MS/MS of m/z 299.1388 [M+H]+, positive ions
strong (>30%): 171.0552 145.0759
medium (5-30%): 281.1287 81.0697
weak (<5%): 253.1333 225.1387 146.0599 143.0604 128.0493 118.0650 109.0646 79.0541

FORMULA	C17H18N2O3
FRAGMENTS	281.1287 C17H17N2O2+; 225.1387 C15H17N2+; 171.0552 C10H7N2O+; 145.0759 C9H9N2+; 81.0697 C6H9+
RDBE	10
SMILES	O=C(O)C1CCCCC1C(=O)Nc1cnc2ccccc2c1
INSTRUMENT	Orbitrap ID-X
COLLISION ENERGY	NCE 60%
